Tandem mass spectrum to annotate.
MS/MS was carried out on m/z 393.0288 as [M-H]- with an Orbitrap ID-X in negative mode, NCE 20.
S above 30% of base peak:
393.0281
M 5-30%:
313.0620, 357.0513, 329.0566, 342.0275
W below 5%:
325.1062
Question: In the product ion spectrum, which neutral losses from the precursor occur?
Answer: ClH (hydrogen chloride) to 357.0513
Question: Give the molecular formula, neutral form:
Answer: C19H16Cl2O5
Question: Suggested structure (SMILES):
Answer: c1(C)c(O)c(Cl)c(C(C)=CC)c2c1OC(=O)c1c(cc(O)c(Cl)c1C)O2
Question: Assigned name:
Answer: Ustin II
